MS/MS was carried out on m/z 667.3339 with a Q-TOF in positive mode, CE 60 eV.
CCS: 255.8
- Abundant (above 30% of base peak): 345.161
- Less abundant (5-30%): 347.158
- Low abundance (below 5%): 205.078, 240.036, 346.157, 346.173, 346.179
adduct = [2M+Na]+
formula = C17H26N2O2S
fragments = 345.161 C17H26N2NaO2S+
groups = amide; thiazole
smiles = C1CC(CCC(=O)NC2(c3nc(C)cs3)CCCC2)OC1C
